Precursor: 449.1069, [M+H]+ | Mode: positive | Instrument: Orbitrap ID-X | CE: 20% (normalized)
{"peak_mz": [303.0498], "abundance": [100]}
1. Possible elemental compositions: C13H15F3N10O3S (-1.2 ppm), C15H29O9PS2 (+1.3 ppm), C21H20O11 (-2.1 ppm), C23H14F2N4O4 (+2.9 ppm), C23H22F2O3S2 (+4.0 ppm); 175 CHNOPSFCl formulas within 5 ppm
2. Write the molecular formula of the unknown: C21H20O11
3. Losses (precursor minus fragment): C6H10O4 (an anhydro-deoxyhexose) to 303.0498
4. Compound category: Flavonoids
5. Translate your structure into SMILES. CC1OC(Oc2cc(O)c3c(=O)c(O)c(-c4ccc(O)c(O)c4)oc3c2)C(O)C(O)C1O
6. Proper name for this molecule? Vincetoxicoside B
